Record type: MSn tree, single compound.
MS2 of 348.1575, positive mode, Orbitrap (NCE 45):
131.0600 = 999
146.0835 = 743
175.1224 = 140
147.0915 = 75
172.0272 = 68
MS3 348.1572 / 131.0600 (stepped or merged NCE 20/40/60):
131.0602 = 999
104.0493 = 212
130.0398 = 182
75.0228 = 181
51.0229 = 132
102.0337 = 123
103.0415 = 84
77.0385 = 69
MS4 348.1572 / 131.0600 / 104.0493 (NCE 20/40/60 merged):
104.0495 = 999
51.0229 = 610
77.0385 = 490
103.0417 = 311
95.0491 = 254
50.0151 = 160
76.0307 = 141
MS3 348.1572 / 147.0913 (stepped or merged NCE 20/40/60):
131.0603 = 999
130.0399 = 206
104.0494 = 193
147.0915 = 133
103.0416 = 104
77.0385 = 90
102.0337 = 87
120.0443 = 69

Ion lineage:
C17H23ClN5O+, minus C9H16ClN3O gives C8H7N2+, minus CHN gives C7H6N+
C17H23ClN5O+, minus C8H12ClN3O gives C9H11N2+
Q: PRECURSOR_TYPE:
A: [M+H]+
Q: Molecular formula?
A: C17H22ClN5O
Q: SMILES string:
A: CCN(CC)c1ccc(C=NNC(=O)c2c(Cl)c(C)nn2C)cc1
Q: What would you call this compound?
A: 4-chloro-N'-[4-(diethylamino)benzylidene]-1,3-dimethyl-1H-pyrazole-5-carbohydrazide
